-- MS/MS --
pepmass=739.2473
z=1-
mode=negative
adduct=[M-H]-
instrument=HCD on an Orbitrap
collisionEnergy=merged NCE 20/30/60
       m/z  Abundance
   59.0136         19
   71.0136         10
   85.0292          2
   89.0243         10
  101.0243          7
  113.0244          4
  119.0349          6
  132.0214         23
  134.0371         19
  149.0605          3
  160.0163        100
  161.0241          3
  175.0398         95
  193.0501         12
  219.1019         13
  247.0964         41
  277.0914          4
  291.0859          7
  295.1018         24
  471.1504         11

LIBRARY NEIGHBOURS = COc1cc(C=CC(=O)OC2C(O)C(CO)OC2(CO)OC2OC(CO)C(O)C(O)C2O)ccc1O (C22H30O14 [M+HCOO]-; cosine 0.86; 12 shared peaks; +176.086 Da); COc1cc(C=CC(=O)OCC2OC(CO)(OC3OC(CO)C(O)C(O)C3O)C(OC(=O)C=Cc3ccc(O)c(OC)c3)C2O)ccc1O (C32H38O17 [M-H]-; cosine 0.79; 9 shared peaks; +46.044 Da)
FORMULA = C34H44O18
FRAGMENTS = 295.1018 C11H19O9-; 247.0964 C14H15O4-; 175.0398 C10H7O3-; 160.0163 C9H4O3-; 132.0214 C8H4O2-
CLASS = Organooxygen compounds / Carbohydrates and carbohydrate conjugates
SMILES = COc1cc(C=CC(=O)OC(C)(C)C(OC2OC(CO)C(O)C(O)C2O)C(=O)OCc2ccc(OC3OC(CO)C(O)C(O)C3O)cc2)ccc1O
